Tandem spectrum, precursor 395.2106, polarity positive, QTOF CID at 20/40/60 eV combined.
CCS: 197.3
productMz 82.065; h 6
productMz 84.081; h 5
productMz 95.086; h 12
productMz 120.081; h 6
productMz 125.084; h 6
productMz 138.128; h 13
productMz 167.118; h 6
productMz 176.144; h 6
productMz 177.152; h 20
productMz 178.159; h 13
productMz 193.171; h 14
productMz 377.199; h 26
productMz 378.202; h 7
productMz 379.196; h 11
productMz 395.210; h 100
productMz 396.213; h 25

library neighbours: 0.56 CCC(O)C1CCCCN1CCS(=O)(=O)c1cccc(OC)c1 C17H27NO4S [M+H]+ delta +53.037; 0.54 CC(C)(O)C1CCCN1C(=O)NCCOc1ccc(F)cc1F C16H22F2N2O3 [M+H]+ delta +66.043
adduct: [M+H]+
formula: C21H31ClN2O3
precursor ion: C21H32ClN2O3+
neutral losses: H2O (water) to 377.199
smiles: CC(Oc1ccccc1Cl)C(=O)NC1CCN(CC2(O)CCCCC2)CC1
name: 2-(2-chlorophenoxy)-N-{1-[(1-hydroxycyclohexyl)methyl]piperidin-4-yl}propanamide
